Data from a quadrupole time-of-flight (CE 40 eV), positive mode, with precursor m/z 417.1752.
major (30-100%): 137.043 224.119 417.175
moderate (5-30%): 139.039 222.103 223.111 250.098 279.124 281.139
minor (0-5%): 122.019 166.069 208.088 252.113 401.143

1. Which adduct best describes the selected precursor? [M+H]+
2. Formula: C24H24N4OS
3. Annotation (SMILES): CSc1ccc(CN(C)C(=O)c2cc(-c3ccccc3)nc3c2c(C)nn3C)cc1
4. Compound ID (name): N,1,3-trimethyl-N-{[4-(methylsulfanyl)phenyl]methyl}-6-phenyl-1H-pyrazolo[3,4-b]pyridine-4-carboxamide
